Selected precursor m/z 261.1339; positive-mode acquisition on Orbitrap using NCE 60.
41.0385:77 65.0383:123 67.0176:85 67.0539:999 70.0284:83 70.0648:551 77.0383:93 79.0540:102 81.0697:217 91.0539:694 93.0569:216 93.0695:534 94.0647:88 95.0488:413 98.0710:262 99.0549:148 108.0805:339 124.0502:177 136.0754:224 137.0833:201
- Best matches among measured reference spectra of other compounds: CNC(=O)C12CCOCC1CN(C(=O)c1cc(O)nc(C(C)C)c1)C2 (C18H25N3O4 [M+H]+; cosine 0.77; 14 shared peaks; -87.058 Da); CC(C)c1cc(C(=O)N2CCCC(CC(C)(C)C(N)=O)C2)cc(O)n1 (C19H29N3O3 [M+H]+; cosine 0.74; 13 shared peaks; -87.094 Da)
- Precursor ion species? [M+H]+
- Neutral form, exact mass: 260.1273
- Possible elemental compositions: C8H17ClN8 (+0.6 ppm), C8H16F4N4O (+2.3 ppm), C12H20O6 (+2.4 ppm), C13H16N4O2 (-2.7 ppm); 6 CHNOPSFCl formulas within 5 ppm
- Identify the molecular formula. C13H16N4O2
- List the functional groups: amide, pyridine, pyrazole
- Inferred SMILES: CC(C)c1cc(C(=O)Nc2ccnn2C)cc(=O)[nH]1
